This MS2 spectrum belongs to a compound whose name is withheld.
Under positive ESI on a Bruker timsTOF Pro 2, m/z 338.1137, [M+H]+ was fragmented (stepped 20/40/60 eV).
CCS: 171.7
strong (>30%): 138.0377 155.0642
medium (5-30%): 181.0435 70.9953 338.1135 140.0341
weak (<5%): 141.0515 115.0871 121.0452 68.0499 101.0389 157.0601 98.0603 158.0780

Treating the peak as [M+H]+ leaves a neutral of 338.1137 - 1.0073 = 337.1064 Da.
formula_candidates=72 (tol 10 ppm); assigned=C16H17F2N3OS; error=+1.1 ppm; rdbe=9
What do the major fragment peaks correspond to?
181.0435 C8H9N2OS+, loss of C8H9F2N
155.0642 C7H11N2S+, loss of C9H7F2NO
141.0515 C8H7F2+, loss of C8H11N3OS
138.0377 C7H8NS+, loss of C9H10F2N2O
Fragments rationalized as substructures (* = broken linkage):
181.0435 *C(=O)NCc1csc(C2CC2)n1
155.0642 *NCc1csc(C2CC2)n1
141.0515 *CCc1cc(F)ccc1F
138.0377 *Cc1csc(C2CC2)n1
Taken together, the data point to C(CNC(=O)NCc1csc(C2CC2)n1)c1cc(F)ccc1F (C16H17F2N3OS).
